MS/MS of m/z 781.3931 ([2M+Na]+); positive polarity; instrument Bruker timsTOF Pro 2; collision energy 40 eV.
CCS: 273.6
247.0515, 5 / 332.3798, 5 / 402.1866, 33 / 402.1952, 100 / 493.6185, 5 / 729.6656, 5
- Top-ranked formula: C21H25N5O2
- Canonical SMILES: c12nc(C)c(C(=O)NCc3ccccc3N3CCOCC3)cc1c(C)nn2C
- Compound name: 1,3,6-trimethyl-N-{[2-(morpholin-4-yl)phenyl]methyl}-1H-pyrazolo[3,4-b]pyridine-5-carboxamide
